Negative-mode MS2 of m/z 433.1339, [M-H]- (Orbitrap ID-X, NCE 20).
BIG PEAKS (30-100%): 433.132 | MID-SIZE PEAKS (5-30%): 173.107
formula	C23H22N4O3S
precursor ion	C23H21N4O3S-
smiles	CSc1nc(Oc2cc(C)cc(C(C)C)c2)cc(-n2[nH]c(=O)c3ccccc3c2=O)n1
